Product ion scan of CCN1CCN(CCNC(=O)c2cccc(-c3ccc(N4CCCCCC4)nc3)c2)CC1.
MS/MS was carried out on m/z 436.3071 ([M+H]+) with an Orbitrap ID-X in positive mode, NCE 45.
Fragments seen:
322.1914:100[C20H24N3O+] 279.1493:6[C18H19N2O+] 115.1226:5[C6H15N2+] 251.1542:4[C17H19N2+] 141.1382:3[C8H17N2+] 436.3068:2[C26H38N5O+]
